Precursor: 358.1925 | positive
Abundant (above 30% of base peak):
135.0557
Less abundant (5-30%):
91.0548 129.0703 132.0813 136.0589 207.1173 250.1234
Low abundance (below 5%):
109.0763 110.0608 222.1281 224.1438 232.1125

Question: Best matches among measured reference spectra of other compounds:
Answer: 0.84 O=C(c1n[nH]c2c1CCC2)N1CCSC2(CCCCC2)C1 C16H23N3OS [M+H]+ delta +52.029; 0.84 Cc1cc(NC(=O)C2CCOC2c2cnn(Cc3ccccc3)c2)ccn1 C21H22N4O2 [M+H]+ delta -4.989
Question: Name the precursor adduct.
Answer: [M+H]+
Question: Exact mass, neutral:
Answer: 357.1841
Question: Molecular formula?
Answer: C23H23N3O
Question: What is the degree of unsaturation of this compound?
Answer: 14
Question: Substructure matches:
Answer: urea, benzene ring, pyridine
Question: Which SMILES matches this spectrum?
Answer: Cc1cc(NC(=O)N2CCc3ccccc3C2Cc2ccccc2)ccn1
Question: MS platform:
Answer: Bruker timsTOF Pro 2
Question: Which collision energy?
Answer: 40 eV
